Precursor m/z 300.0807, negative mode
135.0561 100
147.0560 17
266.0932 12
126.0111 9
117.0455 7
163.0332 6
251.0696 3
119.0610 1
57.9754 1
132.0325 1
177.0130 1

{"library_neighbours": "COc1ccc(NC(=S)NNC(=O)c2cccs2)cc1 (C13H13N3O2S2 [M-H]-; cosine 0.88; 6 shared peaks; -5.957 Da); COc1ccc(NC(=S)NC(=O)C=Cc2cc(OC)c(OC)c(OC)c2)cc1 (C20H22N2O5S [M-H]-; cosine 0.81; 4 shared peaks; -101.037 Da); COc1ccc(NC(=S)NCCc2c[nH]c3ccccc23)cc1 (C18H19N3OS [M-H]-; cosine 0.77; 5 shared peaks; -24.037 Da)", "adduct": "[M-H]-", "formula": "C15H15N3O2S", "fragments": "163.0332 C8H7N2S-, 135.0561 C7H7N2O-, 117.0455 C7H5N2-", "smiles": "COc1ccccc1NC(=S)NNC(=O)c1ccccc1", "name": "2-benzoyl-N-(2-methoxyphenyl)hydrazinecarbothioamide", "instrument": "Orbitrap ID-X", "collision_energy": "NCE 30"}
